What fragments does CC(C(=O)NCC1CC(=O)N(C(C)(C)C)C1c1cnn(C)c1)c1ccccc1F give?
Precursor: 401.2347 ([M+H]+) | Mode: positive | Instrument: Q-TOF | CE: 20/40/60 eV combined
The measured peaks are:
401.235,86 = C22H30FN4O2+
234.161,480 = C13H20N3O+
222.160,155 = C12H20N3O+
178.098,999 = C9H12N3O+
166.098,182 = C8H12N3O+
161.072,261
160.087,29 = C9H10N3+
150.103,34 = C8H12N3+
149.071,57 = C8H9N2O+
135.092,67 = C8H11N2+
133.077,212
123.061,57 = C8H8F+
121.077,177 = C7H9N2+
119.061,36
106.066,40 = C7H8N+
104.050,25 = C7H6N+
96.045,50 = C5H6NO+
95.061,68 = C5H7N2+
94.066,24
83.061,26 = C4H7N2+
